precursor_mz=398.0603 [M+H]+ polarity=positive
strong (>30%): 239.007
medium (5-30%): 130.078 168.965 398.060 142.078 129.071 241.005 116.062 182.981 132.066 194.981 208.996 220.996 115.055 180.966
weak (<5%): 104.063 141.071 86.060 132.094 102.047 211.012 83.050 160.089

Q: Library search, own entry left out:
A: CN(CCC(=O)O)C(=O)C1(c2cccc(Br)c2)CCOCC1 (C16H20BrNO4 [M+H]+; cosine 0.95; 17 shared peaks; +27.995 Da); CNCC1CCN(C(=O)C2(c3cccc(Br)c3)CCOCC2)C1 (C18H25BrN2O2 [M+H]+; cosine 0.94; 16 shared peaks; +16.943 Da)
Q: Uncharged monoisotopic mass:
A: 397.0525
Q: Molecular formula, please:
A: C17H20BrNO5
Q: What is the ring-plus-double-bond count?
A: 8
Q: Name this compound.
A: 4-[4-(3-bromophenyl)oxane-4-carbonyl]morpholine-2-carboxylic acid
Q: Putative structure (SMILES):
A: O=C(O)C1CN(C(=O)C2(c3cccc(Br)c3)CCOCC2)CCO1
Q: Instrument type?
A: Bruker timsTOF Pro 2
Q: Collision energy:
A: stepped 20/40/60 eV
Q: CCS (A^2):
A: 175.1
